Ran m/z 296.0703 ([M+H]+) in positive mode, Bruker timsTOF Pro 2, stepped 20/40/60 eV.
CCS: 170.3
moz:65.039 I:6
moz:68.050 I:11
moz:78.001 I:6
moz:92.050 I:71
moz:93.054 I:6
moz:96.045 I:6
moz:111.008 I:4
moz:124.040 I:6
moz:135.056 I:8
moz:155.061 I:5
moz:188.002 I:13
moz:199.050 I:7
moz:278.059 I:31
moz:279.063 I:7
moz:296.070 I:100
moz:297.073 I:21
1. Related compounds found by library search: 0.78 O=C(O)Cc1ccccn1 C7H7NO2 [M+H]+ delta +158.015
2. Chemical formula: C12H13N3O4S
3. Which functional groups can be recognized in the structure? amide, sulfonamide, pyridine, furan
4. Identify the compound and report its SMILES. N(Cc1ccccn1)C(=O)c1ccc(S(=O)(=O)NC)o1
